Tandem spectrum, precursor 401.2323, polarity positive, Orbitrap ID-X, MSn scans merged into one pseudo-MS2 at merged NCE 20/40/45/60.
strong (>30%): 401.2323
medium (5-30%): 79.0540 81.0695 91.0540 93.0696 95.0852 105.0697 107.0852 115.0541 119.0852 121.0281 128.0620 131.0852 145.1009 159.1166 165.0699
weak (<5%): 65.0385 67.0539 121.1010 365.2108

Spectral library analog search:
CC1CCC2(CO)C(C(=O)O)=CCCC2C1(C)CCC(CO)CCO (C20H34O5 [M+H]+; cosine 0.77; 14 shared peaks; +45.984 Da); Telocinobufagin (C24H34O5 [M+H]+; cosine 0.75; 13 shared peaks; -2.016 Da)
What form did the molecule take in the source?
[M+H]+
Monoisotopic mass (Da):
400.2250
So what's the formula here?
C24H32O5
Formula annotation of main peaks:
128.0620 C10H8+; 107.0852 C8H11+; 105.0697 C8H9+
Biosynthetic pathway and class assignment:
Terpenoids > Steroids
Annotated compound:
Desacetylcinobufagin
Best-matching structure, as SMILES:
CC12CCC(O)CC1CCC1C2CCC2(C)C(c3ccc(=O)oc3)C(O)C3OC132
Which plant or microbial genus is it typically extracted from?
Bufo
